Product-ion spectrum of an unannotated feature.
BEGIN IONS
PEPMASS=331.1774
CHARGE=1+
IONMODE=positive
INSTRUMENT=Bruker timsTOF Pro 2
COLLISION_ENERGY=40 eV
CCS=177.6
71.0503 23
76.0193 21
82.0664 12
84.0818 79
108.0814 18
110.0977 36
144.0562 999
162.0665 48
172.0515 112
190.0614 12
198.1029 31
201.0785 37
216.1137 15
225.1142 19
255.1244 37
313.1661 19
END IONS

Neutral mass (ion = [M+H]+): 331.1774 - 1.0073 = 330.1701 Da.
Entry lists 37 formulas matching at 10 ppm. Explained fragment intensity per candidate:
C15H27N2O4P -2.2 ppm, 100%
C16H27ClN2O3 -2.7 ppm, 99%
C17H22N4O3 +2.8 ppm, 100%
C10H19FN10O2 +7.5 ppm, 99%
Coverage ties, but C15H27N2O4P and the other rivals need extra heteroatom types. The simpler C17H22N4O3 is right (+2.8 ppm; RDBE 9).
Sub-formulas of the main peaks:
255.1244 C14H15N4O+, loss of C3H8O2
201.0785 C10H9N4O+, loss of C7H14O2
172.0515 C9H6N3O+, loss of C8H17NO2
144.0562 C8H6N3+, loss of C9H17NO3
110.0977 C7H12N+, loss of C10H11N3O3
84.0818 C5H10N+, loss of C12H13N3O3
We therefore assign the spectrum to COCC1CN(C(=O)c2cc(-n3cccn3)ccn2)CC(C)(C)O1, a compound of formula C17H22N4O3.
